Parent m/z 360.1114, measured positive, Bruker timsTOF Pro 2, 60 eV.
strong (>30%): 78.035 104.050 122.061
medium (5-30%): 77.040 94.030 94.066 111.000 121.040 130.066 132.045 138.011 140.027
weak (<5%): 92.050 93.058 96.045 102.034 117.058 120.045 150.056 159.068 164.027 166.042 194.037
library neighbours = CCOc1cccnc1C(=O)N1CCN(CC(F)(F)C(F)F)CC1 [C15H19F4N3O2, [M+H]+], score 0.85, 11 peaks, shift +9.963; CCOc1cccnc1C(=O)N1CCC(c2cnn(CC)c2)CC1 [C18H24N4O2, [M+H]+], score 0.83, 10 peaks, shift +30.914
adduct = [M+H]+
formula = C18H18ClN3O3
fragments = 140.027 C7H7ClN+; 138.011 C7H5ClN+; 130.066 C9H8N+; 122.061 C7H8NO+; 104.050 C7H6N+; 94.066 C6H8N+; 78.035 C5H4N+; 77.040 C6H5+
smiles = c1ccc(Cl)c(N2CCC(NC(=O)c3ncccc3OCC)C2=O)c1
